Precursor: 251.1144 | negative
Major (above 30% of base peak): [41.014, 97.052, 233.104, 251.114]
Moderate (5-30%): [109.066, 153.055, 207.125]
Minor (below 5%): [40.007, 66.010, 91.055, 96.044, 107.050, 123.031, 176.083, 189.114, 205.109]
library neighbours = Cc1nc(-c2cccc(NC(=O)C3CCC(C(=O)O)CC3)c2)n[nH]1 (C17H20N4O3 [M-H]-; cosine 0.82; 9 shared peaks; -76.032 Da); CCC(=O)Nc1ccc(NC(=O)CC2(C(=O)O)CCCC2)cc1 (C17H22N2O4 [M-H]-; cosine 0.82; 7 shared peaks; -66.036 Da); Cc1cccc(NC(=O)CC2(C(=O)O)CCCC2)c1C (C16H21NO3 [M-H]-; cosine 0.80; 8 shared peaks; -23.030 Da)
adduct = [M-H]-
formula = C11H16N4O3
fragments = 233.104 C11H13N4O2-, 207.125 C10H15N4O-, 153.055 C8H9O3-, 109.066 C7H9O-, 97.052 C3H5N4-
neutral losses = H2O (water) to 233.104, CO2 (carbon dioxide) to 207.125
rdbe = 6
smiles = Cc1nc(NC(=O)C2CCCC(C(=O)O)C2)n[nH]1
instrument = Orbitrap ID-X, MSn scans merged into one pseudo-MS2
collision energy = NCE 20/30/40/60 merged
